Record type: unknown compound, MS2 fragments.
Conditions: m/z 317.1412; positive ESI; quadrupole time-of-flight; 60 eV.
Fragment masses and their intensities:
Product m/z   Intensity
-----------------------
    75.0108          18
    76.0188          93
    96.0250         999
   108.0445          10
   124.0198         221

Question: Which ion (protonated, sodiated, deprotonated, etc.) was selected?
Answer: [M+H]+
Question: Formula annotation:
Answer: C16H17FN4O2
Question: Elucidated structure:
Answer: O=C(Nc1ccc(CN2CCOCC2)cn1)c1cncc(F)c1
Question: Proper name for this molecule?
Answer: 5-fluoro-N-{5-[(morpholin-4-yl)methyl]pyridin-2-yl}pyridine-3-carboxamide
